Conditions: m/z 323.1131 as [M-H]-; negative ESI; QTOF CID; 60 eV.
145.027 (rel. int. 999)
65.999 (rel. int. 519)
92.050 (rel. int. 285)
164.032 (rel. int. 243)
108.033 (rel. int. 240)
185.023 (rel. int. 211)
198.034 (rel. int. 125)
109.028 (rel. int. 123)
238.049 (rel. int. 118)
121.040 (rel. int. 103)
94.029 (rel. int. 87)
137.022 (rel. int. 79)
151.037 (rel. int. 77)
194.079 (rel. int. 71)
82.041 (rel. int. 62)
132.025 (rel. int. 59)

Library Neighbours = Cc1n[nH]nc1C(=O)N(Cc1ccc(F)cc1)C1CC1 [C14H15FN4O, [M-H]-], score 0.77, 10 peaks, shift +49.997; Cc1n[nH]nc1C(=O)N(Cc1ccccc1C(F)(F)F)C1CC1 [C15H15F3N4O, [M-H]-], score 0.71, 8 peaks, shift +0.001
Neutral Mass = 324.1198
Formula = C15H15F3N4O
Groups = amide, benzene ring, trifluoromethyl
Smiles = FC(F)(F)c1ccc(CN(C(=O)c2n[nH]nc2C)C2CC2)cc1
